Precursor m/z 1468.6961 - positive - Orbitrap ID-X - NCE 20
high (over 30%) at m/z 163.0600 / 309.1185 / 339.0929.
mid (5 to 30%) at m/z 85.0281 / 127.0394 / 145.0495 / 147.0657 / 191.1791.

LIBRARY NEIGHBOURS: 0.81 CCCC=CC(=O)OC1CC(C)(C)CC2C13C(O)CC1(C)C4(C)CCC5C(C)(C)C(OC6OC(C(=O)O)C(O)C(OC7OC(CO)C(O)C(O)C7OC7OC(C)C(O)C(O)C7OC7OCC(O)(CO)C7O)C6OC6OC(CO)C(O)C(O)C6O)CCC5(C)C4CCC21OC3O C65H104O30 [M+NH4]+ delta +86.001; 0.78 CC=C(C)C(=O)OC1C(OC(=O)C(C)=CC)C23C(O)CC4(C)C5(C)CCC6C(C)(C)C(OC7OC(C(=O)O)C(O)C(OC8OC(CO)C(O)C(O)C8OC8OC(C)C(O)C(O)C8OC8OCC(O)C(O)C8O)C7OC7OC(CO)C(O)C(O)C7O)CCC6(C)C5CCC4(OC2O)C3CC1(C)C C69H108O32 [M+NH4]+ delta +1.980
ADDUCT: [M+NH4]+
FORMULA: C68H106O33
FRAGMENTS: 309.1185 C12H21O9+; 163.0600 C6H11O5+; 145.0495 C6H9O4+
RDBE: 16
CLASS: Lipids and lipid-like molecules > Prenol lipids > Terpene glycosides
GROUPS: carboxylic acid; ester; alcohol; glycoside
SMILES: CC1(C)CC2C3(C(O)OC24CCC2C5(C)CCC(OC6OC(C(=O)O)C(O)C(OC7OC(CO)C(O)C(O)C7OC7OC(C)C(O)C(O)C7OC7OCC(O)C(O)C7O)C6OC6OC(CO)C(O)C(O)C6O)C(C)(C)C5CCC2(C)C4(C)CC3OC(C)=O)C(OC(C)=O)C1OC(=O)C(C)=CC
